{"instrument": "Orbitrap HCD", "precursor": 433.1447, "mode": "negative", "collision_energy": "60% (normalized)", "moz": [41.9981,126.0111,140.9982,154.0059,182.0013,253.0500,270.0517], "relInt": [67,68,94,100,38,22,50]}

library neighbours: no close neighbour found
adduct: [M-H]-
formula: C21H24ClFN4O3
precursor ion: C21H23ClFN4O3-
fragments: 253.0500 C10H10ClN4O2-, 182.0013 C8H5ClNO2-, 41.9981 CNO-
diagnostic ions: 41.9981 = cyanate
class: Benzenoids > Benzene and substituted derivatives > N-phenylureas
smiles: CC1CN(Cc2ccc(F)cc2)CCN1C(=O)COc1ccc(Cl)cc1NC(N)=O
